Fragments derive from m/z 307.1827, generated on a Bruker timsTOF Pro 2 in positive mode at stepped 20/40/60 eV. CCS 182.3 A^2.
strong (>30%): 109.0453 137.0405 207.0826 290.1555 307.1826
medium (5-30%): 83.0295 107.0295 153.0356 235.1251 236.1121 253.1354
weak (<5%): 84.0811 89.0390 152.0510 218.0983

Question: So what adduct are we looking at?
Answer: [M+H]+
Question: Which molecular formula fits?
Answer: C17H23FN2O2
Question: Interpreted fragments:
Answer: 207.0826 C12H12FO2+; 137.0405 C8H6FO+; 109.0453 C7H6F+
Question: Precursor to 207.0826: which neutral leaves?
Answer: C5H12N2
Question: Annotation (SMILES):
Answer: NC1CCCN(C(=O)c2ccc(F)c(COCC3CC3)c2)C1
Question: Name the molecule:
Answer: 1-{3-[(cyclopropylmethoxy)methyl]-4-fluorobenzoyl}piperidin-3-amine
